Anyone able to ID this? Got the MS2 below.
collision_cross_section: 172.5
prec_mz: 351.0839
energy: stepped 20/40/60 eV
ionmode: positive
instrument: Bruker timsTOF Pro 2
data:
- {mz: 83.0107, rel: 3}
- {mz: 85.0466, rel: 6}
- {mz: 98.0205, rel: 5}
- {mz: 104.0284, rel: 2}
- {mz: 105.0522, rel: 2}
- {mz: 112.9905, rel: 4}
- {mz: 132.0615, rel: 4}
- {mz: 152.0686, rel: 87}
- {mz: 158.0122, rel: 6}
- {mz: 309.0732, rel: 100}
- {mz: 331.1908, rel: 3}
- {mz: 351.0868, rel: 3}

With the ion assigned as [M+H]+, the free molecule has mass 351.0839 - 1.0073 = 350.0766.
Within 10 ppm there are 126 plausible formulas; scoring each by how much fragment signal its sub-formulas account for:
C9H15F4N4O4P -0.2 ppm, 99%
C8H11F5N6O4 +1.2 ppm, 99%
C14H12F2N6OS +1.4 ppm, 99%
C11H13F3N6O2S -1.9 ppm, 99%
C13H14ClF3N4O2 +2.5 ppm, 99%
Tied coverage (C13H14ClF3N4O2 / C8H11F5N6O4). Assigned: C13H14ClF3N4O2 | +2.5 ppm | RDBE 7
Here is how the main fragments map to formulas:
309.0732 C11H13ClF3N4O+, loss of ketene (C2H2O)
152.0686 C6H9F3N+, loss of C7H6ClN3O2
132.0615 C6H8F2N+, loss of C7H7ClFN3O2
112.9905 C4H2ClN2+, loss of C9H13F3N2O2
98.0205 C2H3F3N+, loss of C11H12ClN3O2
Annotation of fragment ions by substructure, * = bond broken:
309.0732 *N1CC(NC(=O)c2ncncc2Cl)CCC1C(F)(F)F
152.0686 *C1CCC(C(F)(F)F)N(*)C1
112.9905 *c1ncncc1Cl
Result: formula C13H14ClF3N4O2, SMILES CC(=O)N1CC(NC(=O)c2ncncc2Cl)CCC1C(F)(F)F
